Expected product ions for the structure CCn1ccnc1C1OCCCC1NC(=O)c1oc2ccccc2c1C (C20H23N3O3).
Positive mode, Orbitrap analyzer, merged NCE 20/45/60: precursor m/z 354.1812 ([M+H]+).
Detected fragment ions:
69.0331;2 81.0443;5 82.0522;12 83.0600;2 97.0756;3 103.0537;7 109.0756;13 110.0834;25 111.0912;5 123.0549;3 123.0912;5 133.0755;2 137.0705;9 149.1069;3 151.0861;22 151.1226;5 159.0436;46 179.1176;100 240.1256;5 354.1810;45
